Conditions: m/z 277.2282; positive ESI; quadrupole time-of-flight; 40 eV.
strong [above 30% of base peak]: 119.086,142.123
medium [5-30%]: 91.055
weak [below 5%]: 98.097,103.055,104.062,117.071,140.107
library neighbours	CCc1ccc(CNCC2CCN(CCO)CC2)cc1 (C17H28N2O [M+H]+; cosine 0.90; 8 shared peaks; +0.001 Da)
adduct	[M+H]+
candidate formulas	C14H29FN2O2 (-1.4 ppm), C17H28N2O (+2.8 ppm), C15H33O2P (-3.2 ppm), C16H33ClO (-3.9 ppm), C10H25FN8 (+8.3 ppm); 6 CHNOPSFCl formulas within 10 ppm
formula	C17H28N2O
precursor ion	C17H29N2O+
smiles	C1CN(CCO)CCC1CNCc1ccc(C)cc1C
name	2-[4-({[(2,4-dimethylphenyl)methyl]amino}methyl)piperidin-1-yl]ethan-1-ol
